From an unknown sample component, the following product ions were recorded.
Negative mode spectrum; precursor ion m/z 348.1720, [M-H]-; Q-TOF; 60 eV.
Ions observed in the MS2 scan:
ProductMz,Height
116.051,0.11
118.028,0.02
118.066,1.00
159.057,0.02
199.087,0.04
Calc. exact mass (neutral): 349.1790
Precursor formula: C21H22N3O2-
Assigned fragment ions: 199.087 C12H11N2O-; 118.066 C8H8N-; 116.051 C8H6N-
Interpret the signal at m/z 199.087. C12H11N2O-
Which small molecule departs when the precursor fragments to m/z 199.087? C9H11NO
What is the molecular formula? C21H23N3O2
Double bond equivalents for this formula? 12
Can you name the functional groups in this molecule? amide, benzene ring, pyridine, piperidine
Please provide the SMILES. c1cnc(C2CC2)cc1C(=O)Nc1cccc(C(=O)N2CCCCC2)c1
